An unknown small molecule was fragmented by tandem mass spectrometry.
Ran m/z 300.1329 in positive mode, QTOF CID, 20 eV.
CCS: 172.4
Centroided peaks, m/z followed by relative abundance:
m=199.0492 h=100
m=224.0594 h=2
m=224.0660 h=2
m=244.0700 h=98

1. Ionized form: [M+H]+
2. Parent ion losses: C4H8 (butene) to 244.0700
3. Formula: C14H16F3N3O
4. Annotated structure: c1(C#N)ccc(NCC(=O)NC(C)(C)C)cc1C(F)(F)F
